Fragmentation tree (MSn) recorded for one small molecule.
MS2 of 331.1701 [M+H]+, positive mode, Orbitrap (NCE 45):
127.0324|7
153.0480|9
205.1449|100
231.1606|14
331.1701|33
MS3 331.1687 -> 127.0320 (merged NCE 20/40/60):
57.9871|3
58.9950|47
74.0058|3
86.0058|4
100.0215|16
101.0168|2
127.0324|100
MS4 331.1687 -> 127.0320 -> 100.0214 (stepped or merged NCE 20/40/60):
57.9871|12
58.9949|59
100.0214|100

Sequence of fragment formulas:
C16H23N6S+ -(C11H16N4)-> C5H7N2S+ -(CHN)-> C4H6NS+
1. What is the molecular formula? C16H22N6S
2. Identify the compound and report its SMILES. Cc1nc(N2CCCC2)cc(N2CCN(c3nccs3)CC2)n1
